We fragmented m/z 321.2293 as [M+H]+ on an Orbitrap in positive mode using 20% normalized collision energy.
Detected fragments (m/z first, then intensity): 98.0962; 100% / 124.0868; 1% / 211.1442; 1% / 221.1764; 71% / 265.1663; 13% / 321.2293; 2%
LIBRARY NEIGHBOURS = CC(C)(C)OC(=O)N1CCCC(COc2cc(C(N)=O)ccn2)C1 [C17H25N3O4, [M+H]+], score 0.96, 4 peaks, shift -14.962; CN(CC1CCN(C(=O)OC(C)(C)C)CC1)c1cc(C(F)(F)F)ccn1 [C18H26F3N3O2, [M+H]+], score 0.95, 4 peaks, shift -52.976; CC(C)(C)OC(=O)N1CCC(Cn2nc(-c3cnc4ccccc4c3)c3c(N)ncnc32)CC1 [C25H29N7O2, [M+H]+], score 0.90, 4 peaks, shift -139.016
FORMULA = C17H28N4O2
NEUTRAL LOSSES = C4H8 (butene) to 265.1663; C5H8O2 (a Boc group, as isobutene + CO2) to 221.1764
SMILES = Cc1cnc(N(C)CC2CCN(C(=O)OC(C)(C)C)CC2)nc1
